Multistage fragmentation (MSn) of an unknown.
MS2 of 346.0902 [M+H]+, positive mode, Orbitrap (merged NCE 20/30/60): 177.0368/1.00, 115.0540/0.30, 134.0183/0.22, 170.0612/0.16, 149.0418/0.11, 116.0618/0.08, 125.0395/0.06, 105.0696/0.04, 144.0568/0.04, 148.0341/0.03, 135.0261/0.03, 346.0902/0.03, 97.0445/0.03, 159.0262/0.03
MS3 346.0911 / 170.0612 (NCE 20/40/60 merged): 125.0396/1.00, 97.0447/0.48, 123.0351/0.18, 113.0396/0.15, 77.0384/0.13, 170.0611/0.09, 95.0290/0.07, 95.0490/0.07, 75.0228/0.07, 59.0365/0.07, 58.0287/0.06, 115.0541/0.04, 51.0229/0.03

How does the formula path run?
C18H17FNO3S+, minus C10H8OS gives C8H9FNO2+
1. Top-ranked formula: C18H16FNO3S
2. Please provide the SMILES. O=C(COc1ccccc1F)NCCc1ccc(-c2ccoc2)s1
